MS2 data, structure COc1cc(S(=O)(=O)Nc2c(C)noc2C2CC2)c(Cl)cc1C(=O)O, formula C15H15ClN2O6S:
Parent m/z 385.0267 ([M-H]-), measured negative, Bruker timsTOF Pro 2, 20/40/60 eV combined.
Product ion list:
75.0227 (5); 105.0337 (36) <C7H5O->; 126.9947 (3) <C6H4ClO->; 135.0079 (21) <C7H3O3->; 149.0239 (19) <C8H5O3->; 185.0010 (100) <C8H6ClO3->; 190.9581 (5) <C6H4ClO3S->; 200.9954 (7); 204.9728 (16) <C7H6ClO3S->; 248.9629 (88) <C8H6ClO5S->
341.0380 (4) <C14H14ClN2O4S->; 385.0266 (15) <C15H14ClN2O6S->
